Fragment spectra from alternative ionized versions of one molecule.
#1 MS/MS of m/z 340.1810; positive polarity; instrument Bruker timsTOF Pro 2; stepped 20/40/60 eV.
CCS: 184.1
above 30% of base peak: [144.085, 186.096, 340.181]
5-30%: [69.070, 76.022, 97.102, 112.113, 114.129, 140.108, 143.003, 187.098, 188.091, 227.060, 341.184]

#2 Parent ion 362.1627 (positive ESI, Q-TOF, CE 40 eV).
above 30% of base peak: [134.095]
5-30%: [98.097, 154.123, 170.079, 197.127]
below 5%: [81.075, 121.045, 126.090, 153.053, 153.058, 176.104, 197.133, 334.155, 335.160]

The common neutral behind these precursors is 339.1737 from 340.1810 as [M+H]+, 339.1735 from 362.1627 as [M+Na]+.
formula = C15H25N5O2S
fragments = from the [M+Na]+ precursor, 176.104 C9H15NNaO+; 154.123 C9H16NO+; 134.095 C7H13NNa+; 98.097 C6H12N+
smiles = C1COCCC1n1nnnc1SCC(=O)N1C(C)CCCC1C
